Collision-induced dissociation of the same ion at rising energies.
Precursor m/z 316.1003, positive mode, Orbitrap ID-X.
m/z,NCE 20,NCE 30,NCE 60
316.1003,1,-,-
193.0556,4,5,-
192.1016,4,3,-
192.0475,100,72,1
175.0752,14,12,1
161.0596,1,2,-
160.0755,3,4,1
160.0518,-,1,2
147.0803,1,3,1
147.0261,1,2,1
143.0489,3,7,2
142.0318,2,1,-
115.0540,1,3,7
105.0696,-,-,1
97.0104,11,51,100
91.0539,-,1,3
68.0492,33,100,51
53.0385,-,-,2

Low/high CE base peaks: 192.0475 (C10H10NOS+) / 97.0104 (C5H5S+).
Adduct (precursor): [M+H]+. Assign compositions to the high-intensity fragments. 192.0475 C10H10NOS+; 175.0752 C11H11O2+; 97.0104 C5H5S+; 68.0492 C4H6N+. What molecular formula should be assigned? C17H17NO3S. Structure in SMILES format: COc1ccccc1OCC#CCNC(=O)Cc1cccs1.
